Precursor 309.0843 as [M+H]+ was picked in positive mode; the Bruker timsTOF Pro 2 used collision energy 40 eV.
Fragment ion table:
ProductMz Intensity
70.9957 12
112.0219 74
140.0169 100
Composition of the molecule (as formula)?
C13H16N4OS2
Which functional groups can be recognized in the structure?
amide, aniline nitrogen, piperazine, thiazole
Structural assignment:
Cc1nc(C)c(C(=O)N2CCN(c3nccs3)CC2)s1
